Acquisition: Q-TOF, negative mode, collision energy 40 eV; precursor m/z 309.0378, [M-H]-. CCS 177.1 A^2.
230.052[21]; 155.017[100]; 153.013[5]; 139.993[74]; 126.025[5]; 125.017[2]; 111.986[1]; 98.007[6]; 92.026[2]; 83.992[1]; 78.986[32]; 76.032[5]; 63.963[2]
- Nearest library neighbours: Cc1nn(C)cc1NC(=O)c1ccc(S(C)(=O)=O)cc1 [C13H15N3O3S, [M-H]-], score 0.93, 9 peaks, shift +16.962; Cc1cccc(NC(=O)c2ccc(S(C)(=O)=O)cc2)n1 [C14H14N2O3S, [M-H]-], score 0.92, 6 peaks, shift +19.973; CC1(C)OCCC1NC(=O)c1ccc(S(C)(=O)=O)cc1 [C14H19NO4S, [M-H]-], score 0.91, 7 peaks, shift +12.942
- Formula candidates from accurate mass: C13H14N2O3S2 (+1.6 ppm), C18H11FO2S (-4.2 ppm), C8H15ClN6OS2 (+4.3 ppm), C10H13ClF2N4OS (-5.1 ppm), C9H14N2O8S (-6.5 ppm); 82 CHNOPSFCl formulas within 10 ppm
- What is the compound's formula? C13H14N2O3S2
- Major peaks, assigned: 230.052 C12H10N2OS-, 155.017 C7H7O2S-, 139.993 C6H4O2S-, 98.007 C4H4NS-, 78.986 CH3O2S-
- Seeing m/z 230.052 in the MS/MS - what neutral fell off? CH3O2S
- Write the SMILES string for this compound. Cc1nc(CNC(=O)c2ccc(S(C)(=O)=O)cc2)cs1
